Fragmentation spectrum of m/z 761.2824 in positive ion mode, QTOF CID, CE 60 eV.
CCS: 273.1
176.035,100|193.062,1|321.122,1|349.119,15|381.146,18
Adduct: [2M+H]+
Neutral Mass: 380.1372
Formula: C21H20N2O5
Fragments: 381.146 C21H21N2O5+; 349.119 C20H17N2O4+; 176.035 C9H6NO3+
Rdbe: 13
Smiles: COC(=O)C1CN(C(=O)c2cccc3c2oc(=O)n3C)CC1c1ccccc1
